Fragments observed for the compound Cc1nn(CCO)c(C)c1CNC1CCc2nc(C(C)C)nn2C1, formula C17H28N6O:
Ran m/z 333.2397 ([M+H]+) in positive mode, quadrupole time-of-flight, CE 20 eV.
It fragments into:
major (30-100%): m/z 153.103 [C8H13N2O+] 333.240 [C17H29N6O+]
moderate (5-30%): m/z 141.102 [C7H13N2O+] 193.145 [C10H17N4+]
